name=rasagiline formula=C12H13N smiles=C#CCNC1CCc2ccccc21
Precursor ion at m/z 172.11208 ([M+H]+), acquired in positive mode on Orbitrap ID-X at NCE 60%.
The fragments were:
Peak  m/z  I(rel)  Ion
1  56.04928  41  C3H6N+
2  65.03834  39  C5H5+
3  91.05394  801  C7H7+
4  115.05401  1000  C9H7+
5  116.06182  43  C9H8+
6  117.06963  689  C9H9+
